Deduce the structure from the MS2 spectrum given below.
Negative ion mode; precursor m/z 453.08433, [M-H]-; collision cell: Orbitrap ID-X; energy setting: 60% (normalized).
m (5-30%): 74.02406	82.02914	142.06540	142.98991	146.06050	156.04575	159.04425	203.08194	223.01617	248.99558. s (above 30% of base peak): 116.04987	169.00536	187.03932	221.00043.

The [M-H]- assignment implies a neutral mass of 453.08433 + 1.0073 = 454.0916 Da.
Mass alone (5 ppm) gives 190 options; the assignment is C23H19ClN2O6, error -3.4 ppm, RDBE 15.
With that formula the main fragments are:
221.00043 C11H6ClO3-, loss of C12H12N2O3
187.03932 C11H7O3-, loss of C12H11ClN2O3
169.00536 C8H6ClO2-, loss of C15H12N2O4
142.06540 C10H8N-, loss of C13H10ClNO6
116.04987 C8H6N-, loss of C15H12ClNO6
For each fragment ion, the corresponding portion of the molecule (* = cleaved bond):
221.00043 *Cc1c(C)c2cc(Cl)c(O)cc2oc1=O
187.03932 *Cc1c(C)c2cc(*)c(O)cc2oc1=O
142.06540 *C(*)Cc1c[nH]c2ccccc12
116.04987 *c1c[nH]c2ccccc12
Annotation: o1c(=O)c(CC(=O)NC(Cc2c[nH]c3ccccc23)C(=O)O)c(C)c2cc(Cl)c(O)cc12, C23H19ClN2O6
What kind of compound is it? Organic acids and derivatives / Carboxylic acids and derivatives
